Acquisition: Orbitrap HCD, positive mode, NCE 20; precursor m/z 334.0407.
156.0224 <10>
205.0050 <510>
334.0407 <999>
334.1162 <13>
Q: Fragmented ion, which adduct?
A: [M+H]+
Q: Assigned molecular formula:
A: C15H12ClN3O2S
Q: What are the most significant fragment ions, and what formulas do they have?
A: 205.0050 C11H6ClO2+
Q: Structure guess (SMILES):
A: CCc1nnc(NC(=O)c2ccc(-c3ccccc3Cl)o2)s1
Q: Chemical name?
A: 5-(2-chlorophenyl)-N-(5-ethyl-1,3,4-thiadiazol-2-yl)furan-2-carboxamide
